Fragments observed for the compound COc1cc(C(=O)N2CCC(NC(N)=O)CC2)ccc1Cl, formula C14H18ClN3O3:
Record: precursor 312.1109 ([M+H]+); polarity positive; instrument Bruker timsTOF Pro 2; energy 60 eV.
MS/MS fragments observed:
74.015 0.05
75.023 0.16
77.039 1.00
97.992 0.05
111.000 0.86
113.016 0.11
125.987 0.87
139.006 0.03
141.010 0.43
169.006 0.25
